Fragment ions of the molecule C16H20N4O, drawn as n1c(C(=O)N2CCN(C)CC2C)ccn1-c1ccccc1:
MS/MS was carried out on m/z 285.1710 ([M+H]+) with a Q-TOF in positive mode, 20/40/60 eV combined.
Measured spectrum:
[171.056] 100
[285.171] 36
[116.050] 29
[142.053] 16
[228.114] 10
[89.039] 9
[214.098] 9
[242.130] 7
[170.072] 6
[77.039] 4
[113.108] 3
CCS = 167.3
